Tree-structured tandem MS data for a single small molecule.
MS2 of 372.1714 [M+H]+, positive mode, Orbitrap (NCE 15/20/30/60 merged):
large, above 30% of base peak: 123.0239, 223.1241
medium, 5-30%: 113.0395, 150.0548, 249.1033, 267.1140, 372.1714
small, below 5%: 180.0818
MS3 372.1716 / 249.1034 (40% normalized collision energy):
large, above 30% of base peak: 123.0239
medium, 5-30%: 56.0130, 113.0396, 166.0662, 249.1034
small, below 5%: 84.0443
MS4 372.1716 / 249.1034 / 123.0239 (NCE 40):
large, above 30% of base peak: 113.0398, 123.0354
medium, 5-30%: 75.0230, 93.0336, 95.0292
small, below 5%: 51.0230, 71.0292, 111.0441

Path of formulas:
C20H23FN3O3+, minus C7H9NO gives C13H14FN2O2+, minus C6H10N2O gives C7H4FO+
formula: C20H22FN3O3
smiles: COc1ccccc1NC(=O)N1CCCN(C(=O)c2cccc(F)c2)CC1
